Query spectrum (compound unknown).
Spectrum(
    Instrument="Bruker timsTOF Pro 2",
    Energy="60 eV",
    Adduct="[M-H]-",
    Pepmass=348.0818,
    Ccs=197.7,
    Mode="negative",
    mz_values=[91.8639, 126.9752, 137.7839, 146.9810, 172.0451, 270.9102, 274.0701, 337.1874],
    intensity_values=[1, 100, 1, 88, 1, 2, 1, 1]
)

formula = C15H18ClF2NO4
smiles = O=C(NCC1(OCCO)CCOCC1)c1cc(F)c(Cl)cc1F
